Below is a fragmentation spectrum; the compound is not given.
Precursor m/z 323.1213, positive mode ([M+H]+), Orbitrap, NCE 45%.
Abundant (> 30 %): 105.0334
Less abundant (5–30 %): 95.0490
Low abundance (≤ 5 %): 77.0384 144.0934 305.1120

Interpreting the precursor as [M+H]+ gives M = 323.1213 - 1.0073, i.e. 322.1140 Da.
Taking C19H18N2OS from the 30 candidates at 5 ppm (+0.1 ppm error, RDBE 12).
Fragments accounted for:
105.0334 C7H5O+, loss of C12H14N2S; benzoyl
77.0384 C6H5+, loss of C13H14N2OS; phenyl
Substructures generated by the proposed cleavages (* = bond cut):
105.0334 *C(=O)c1ccccc1
77.0384 *c1ccccc1
Identified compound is INH6; C19H18N2OS; Cc1cc(C)c(-c2csc(NC(=O)c3ccccc3)n2)c(C)c1
